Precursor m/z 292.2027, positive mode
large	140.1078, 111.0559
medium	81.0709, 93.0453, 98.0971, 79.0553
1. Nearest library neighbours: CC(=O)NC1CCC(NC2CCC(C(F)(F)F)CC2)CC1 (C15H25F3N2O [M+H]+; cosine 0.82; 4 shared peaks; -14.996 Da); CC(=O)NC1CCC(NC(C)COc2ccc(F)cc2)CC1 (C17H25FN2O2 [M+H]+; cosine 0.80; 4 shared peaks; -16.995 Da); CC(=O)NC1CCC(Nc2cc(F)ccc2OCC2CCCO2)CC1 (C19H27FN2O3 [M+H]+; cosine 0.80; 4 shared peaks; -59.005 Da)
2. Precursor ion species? [M+H]+
3. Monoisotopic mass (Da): 291.1947
4. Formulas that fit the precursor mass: C13H26FN3O3 (-1.4 ppm), C16H25N3O2 (+2.6 ppm), C15H30ClNO2 (-3.7 ppm), C9H22FN9O (+7.9 ppm); 9 CHNOPSFCl formulas within 10 ppm
5. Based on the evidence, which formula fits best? C16H25N3O2
6. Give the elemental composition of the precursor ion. C16H26N3O2+
7. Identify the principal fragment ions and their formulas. 140.1078 C8H14NO+; 111.0559 C5H7N2O+; 81.0709 C6H9+
8. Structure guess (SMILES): CC(=O)NC1CCC(Nc2cccnc2OC(C)C)CC1
9. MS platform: Bruker timsTOF Pro 2
10. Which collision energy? 20/40/60 eV combined
11. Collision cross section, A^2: 180.7
